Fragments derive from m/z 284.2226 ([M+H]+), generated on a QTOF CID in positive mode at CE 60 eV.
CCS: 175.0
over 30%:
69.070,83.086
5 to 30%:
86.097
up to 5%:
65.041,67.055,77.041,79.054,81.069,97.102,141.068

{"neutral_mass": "283.2147", "diagnostic_ions": "86.097 = leucine/isoleucine immonium", "formula": "C16H29NO3", "smiles": "CC(C)CC(NC(=O)C1CCC(C(C)C)CC1)C(=O)O"}
